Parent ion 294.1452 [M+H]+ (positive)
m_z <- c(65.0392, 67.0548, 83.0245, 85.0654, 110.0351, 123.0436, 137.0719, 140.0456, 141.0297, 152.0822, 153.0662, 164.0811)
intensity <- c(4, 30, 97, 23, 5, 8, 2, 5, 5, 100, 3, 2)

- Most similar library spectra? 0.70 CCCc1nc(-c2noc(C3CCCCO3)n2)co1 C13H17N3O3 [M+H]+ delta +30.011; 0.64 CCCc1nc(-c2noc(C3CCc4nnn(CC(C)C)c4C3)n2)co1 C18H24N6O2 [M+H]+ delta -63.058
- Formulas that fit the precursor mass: C14H25ClFNS (-0.4 ppm), C14H19N3O4 (+1.3 ppm), C7H16F5N7 (-2.8 ppm), C12H24FN3S2 (-5.6 ppm), C12H16FN7O (-7.2 ppm); 20 CHNOPSFCl formulas within 10 ppm
- Elemental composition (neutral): C14H19N3O4
- State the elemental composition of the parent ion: C14H20N3O4+
- Determine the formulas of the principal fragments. 152.0822 C7H10N3O+; 83.0245 C3H3N2O+; 67.0548 C5H7+
- What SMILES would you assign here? CCCc1nc(-c2noc(COC3CCOCC3)n2)co1
- MS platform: Bruker timsTOF Pro 2
- Collision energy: 40 eV
- CCS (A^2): 172.3
